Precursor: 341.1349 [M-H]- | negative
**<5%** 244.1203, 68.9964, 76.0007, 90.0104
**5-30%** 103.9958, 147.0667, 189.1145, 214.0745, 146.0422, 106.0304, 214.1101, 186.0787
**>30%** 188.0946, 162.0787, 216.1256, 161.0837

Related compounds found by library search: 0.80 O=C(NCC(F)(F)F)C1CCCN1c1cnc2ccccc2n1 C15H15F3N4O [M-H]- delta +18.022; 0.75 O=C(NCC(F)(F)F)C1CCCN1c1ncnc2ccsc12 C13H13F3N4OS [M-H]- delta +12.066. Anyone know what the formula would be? C14H17F3N6O. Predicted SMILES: Cc1nc(N2CCCC2C(=O)NCC(F)(F)F)c2cnn(C)c2n1. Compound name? 1-{1,6-dimethyl-1H-pyrazolo[3,4-d]pyrimidin-4-yl}-N-(2,2,2-trifluoroethyl)pyrrolidine-2-carboxamide. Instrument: Bruker timsTOF Pro 2. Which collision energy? 40 eV. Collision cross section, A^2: 176.5.
